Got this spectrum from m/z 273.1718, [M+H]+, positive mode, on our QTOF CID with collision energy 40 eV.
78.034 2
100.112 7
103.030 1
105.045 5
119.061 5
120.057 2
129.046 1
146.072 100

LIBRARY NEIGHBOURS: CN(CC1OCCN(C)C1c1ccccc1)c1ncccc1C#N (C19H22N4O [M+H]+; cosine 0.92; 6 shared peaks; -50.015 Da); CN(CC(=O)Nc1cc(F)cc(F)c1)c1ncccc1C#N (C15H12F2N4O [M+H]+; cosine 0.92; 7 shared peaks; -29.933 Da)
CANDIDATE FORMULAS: C7H22ClFN8 (+1.9 ppm), C15H20N4O (+3.0 ppm), C15H28S2 (+4.7 ppm), C10H20F4N4 (+7.8 ppm), C8H17FN10 (+8.7 ppm); 11 CHNOPSFCl formulas within 10 ppm
FORMULA: C15H20N4O
FRAGMENTS: 146.072 C8H8N3+, 119.061 C7H7N2+, 105.045 C6H5N2+, 100.112 C6H14N+
SMILES: CC(Nc1ncccc1C#N)C(=O)N1CCCCC1C
